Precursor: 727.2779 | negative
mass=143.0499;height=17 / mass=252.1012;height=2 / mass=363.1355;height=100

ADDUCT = [2M-H]-
NEUTRAL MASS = 364.1423
FORMULA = C21H20N2O4
FRAGMENTS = 363.1355 C21H19N2O4-; 143.0499 C10H7O-
GROUPS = amide; phenol; benzene ring; piperidine; furan
SMILES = O=C(NC1CCN(C(=O)c2ccco2)CC1)c1cc2ccccc2cc1O
INSTRUMENT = Bruker timsTOF Pro 2
COLLISION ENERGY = 60 eV
CCS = 266.2
